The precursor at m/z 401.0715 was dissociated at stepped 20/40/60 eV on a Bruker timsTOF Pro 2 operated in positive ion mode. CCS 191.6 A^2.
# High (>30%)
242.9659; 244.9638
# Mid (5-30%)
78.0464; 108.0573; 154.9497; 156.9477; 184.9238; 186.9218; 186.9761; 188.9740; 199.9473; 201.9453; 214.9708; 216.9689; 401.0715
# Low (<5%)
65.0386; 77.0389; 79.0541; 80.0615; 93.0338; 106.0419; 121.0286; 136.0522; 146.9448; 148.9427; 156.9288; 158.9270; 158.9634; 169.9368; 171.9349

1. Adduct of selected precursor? [M+H]+
2. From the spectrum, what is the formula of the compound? C16H21BrN2O5
3. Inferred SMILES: CCOC(=O)N1CCN(C(=O)c2cc(OC)c(Br)c(OC)c2)CC1
4. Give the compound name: ethyl 4-(4-bromo-3,5-dimethoxybenzoyl)piperazine-1-carboxylate
